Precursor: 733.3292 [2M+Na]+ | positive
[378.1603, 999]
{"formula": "C20H22FN3O2", "instrument": "Bruker timsTOF Pro 2", "collision_energy": "60 eV", "ccs": "257.3"}
